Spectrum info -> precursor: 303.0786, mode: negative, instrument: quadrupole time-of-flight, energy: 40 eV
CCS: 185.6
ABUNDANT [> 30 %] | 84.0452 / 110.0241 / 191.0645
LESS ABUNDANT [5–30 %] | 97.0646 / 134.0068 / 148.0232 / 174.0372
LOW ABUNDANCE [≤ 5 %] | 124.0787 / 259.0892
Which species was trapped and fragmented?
[M-H]-
Q: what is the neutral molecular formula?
C15H16N2O3S
Structure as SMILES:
O=C(O)C1CC1C(=O)NCCCc1nc2ccccc2s1
